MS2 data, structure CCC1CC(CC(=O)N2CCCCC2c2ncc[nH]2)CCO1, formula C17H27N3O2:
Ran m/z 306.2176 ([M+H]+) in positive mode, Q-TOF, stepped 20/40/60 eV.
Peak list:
69.0459(7) = C3H5N2+
84.0818(48) = C5H10N+
95.0863(5) = C7H11+
135.0925(14) = C8H11N2+
152.1189(49) = C8H14N3+
288.2077(5) = C17H26N3O+
306.2181(100) = C17H28N3O2+
CCS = 177.8
